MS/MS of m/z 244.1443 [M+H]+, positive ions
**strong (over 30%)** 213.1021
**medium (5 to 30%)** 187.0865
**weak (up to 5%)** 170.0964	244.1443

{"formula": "C14H17N3O", "fragments": "213.1021 C13H13N2O+, 187.0865 C11H11N2O+", "class": "Carbazoles", "smiles": "CNC1CCc2[nH]c3ccc(C(N)=O)cc3c2C1", "name": "Frovatriptan", "instrument": "Orbitrap ID-X", "collision_energy": "NCE 20%"}
